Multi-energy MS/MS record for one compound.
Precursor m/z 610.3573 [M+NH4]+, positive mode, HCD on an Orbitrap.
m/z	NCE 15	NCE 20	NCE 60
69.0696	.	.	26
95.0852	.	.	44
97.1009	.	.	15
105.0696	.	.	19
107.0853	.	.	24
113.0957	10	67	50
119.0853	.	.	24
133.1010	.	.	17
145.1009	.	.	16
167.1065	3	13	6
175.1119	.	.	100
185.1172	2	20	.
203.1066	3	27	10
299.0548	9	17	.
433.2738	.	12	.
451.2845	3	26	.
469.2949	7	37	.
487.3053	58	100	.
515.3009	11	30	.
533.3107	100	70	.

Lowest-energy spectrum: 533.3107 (C30H45O8+) on top. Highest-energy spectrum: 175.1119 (C12H15O+) on top.
What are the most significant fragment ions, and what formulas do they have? 533.3107 C30H45O8+, 515.3009 C30H43O7+, 487.3053 C29H43O6+, 469.2949 C29H41O5+, 451.2845 C29H39O4+, 203.1066 C13H15O2+, 185.1172 C10H17O3+, 175.1119 C12H15O+
Anyone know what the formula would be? C32H48O10
Which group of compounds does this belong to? Prenol lipids / Triterpenoids
SMILES: CC(=O)OC(C)(C)CCC(=O)C(C)(O)C1C(O)CC2(C)C3CC=C(C(C)(C)C(=O)O)C(CC(=O)O)C3(C)C(=O)CC12C
